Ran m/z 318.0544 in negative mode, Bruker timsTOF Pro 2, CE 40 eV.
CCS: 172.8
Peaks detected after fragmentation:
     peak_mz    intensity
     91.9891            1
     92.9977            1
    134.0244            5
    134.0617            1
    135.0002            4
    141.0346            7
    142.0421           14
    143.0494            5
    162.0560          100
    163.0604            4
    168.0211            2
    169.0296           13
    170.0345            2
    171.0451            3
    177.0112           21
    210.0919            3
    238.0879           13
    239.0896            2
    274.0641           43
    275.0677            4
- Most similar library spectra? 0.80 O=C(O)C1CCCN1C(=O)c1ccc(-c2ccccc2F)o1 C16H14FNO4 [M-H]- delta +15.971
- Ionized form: [M-H]-
- Candidate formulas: C11H11F2N3O6 (+0.3 ppm), C16H14ClNO4 (+1.7 ppm), C15H14NO5P (+2.2 ppm); 73 CHNOPSFCl formulas within 10 ppm
- What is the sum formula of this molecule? C16H14ClNO4
- RDB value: 10
- Structure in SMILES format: O=C(O)C1CCCN1C(=O)c1ccc(-c2ccccc2Cl)o1
